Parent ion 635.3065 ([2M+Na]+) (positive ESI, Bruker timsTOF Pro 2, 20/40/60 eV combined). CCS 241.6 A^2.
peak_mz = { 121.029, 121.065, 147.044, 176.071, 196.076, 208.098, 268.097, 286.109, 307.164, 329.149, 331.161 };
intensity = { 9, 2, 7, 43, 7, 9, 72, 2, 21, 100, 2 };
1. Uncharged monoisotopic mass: 306.1580
2. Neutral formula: C16H22N2O4
3. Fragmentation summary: 208.098 C11H14NO3+, 176.071 C10H10NO2+, 121.029 C7H5O2+
4. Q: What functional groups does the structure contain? carboxylic acid; amide; benzene ring
5. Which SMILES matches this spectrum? c1cc(C)c(C(=O)NC(CCCC)C(=O)O)cc1NC(C)=O
